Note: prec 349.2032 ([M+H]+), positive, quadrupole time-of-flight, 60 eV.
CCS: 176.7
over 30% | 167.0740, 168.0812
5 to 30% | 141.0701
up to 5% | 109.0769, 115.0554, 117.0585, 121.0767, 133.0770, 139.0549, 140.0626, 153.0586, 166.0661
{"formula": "C21H24N4O", "precursor_ion": "C21H25N4O+", "fragments": "168.0812 C12H10N+; 167.0740 C12H9N+; 166.0661 C12H8N+", "rdbe": "12", "groups": "secondary amine, benzene ring, pyridine, pyrazole", "smiles": "Cc1nn(C)cc1C1OCCC1NCc1cccc(-c2ccccn2)c1"}
